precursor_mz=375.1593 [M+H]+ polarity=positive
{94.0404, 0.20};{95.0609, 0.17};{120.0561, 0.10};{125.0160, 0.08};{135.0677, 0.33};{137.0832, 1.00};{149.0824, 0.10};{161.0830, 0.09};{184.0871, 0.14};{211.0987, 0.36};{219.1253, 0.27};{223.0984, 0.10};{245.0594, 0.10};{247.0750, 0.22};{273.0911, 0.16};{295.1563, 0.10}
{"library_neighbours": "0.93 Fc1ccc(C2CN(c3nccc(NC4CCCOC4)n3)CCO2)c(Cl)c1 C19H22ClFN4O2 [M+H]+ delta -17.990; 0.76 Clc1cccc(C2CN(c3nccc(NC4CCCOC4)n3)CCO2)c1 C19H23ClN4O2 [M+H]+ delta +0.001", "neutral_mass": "374.1510", "candidate_formulas": "C19H23ClN4O2 (+2.9 ppm), C19H22F4O3 (+4.1 ppm), C16H27ClN4O2S (-6.2 ppm), C20H26N2OS2 (+9.0 ppm); 99 CHNOPSFCl formulas within 10 ppm", "formula": "C19H23ClN4O2", "name": "2-[2-(2-chlorophenyl)morpholin-4-yl]-N-(oxan-3-yl)pyrimidin-4-amine", "smiles": "Clc1ccccc1C1CN(c2nccc(NC3CCCOC3)n2)CCO1", "instrument": "Bruker timsTOF Pro 2", "collision_energy": "60 eV", "ccs": "191.8"}
